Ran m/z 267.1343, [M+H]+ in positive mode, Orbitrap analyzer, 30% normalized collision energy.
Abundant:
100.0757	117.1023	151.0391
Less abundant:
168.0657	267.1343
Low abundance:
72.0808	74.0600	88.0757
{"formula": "C13H18N2O4", "smiles": "O1CCNCC1CNC(=O)c1cc(OC)ccc1O"}
